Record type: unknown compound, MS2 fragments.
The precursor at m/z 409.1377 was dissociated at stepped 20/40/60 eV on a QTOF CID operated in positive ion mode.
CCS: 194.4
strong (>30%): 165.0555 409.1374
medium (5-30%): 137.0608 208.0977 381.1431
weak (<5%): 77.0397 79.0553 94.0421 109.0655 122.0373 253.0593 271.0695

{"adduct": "[M+H]+", "formula": "C20H19F3N2O4", "smiles": "COc1ccc(C(=O)N2CCNC(=O)C2c2ccc(C(F)(F)F)cc2)cc1OC"}
